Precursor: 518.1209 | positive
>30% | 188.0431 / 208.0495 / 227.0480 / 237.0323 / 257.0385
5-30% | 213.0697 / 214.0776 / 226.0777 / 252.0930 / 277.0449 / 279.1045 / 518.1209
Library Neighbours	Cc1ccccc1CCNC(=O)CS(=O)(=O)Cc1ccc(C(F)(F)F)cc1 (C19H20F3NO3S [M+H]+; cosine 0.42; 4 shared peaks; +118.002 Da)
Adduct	[M+H]+
Formula	C25H14F7N5
Precursor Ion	C25H15F7N5+
Class	Diazines / Pyridazines and derivatives
Smiles	Fc1ccccc1-c1nc2ccn(Cc3ccc(-c4ccc(C(F)(F)F)cc4C(F)(F)F)nn3)cc-2n1
Name	Tegobuvir
Instrument	Orbitrap ID-X
Collision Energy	NCE 60%
